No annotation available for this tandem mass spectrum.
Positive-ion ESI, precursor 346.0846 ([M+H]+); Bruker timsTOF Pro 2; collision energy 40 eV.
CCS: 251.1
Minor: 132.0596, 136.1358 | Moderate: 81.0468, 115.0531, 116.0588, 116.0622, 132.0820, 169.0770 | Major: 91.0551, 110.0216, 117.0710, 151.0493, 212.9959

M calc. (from [M+H]+): 346.0846 - 1.0073 = 345.0773 Da
Of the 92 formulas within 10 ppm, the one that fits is C14H14F3N3O2S (+4.2 ppm, RDBE 8).
Can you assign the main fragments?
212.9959 C5H4F3N2O2S+, loss of C9H11N
115.0531 C9H7+, loss of C5H8F3N3O2S
Cleavage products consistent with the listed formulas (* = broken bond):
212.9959 *S(=O)(=O)c1cnn(CC(F)(F)F)c1
115.0531 *CC1Cc2ccccc21
The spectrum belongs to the C14H14F3N3O2S compound O=S(=O)(NCC1Cc2ccccc21)c1cnn(CC(F)(F)F)c1.
